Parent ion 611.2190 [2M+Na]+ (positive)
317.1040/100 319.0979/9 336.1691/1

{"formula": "C13H18N4O2S", "precursor_ion": "C26H36N8NaO4S2+", "fragments": "317.1040 C13H18N4NaO2S+", "instrument": "Bruker timsTOF Pro 2", "collision_energy": "20/40/60 eV combined", "ccs": "247.9"}
